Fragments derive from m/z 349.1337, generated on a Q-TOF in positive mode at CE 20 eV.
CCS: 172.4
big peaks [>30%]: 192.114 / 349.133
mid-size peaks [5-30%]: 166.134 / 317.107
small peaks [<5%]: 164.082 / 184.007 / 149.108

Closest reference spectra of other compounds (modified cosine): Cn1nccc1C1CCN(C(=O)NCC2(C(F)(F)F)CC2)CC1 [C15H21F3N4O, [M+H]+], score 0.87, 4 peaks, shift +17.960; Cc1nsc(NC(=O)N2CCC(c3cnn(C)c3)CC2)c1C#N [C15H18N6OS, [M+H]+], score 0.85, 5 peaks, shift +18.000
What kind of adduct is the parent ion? [M+H]+
Which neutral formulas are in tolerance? C16H20N4O3S (+2.3 ppm), C13H18F6N2O2 (-2.4 ppm), C13H24ClF3N2OS (+4.1 ppm), C11H18F2N8OS (-8.1 ppm), C12H24Cl2F2N4O (-8.9 ppm); 86 CHNOPSFCl formulas within 10 ppm
Elemental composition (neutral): C16H20N4O3S
Which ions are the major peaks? 317.107 C15H17N4O2S+; 192.114 C10H14N3O+; 166.134 C9H16N3+
Structure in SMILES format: COC(=O)c1csc(NC(=O)N2CCC(c3ccnn3C)CC2)c1
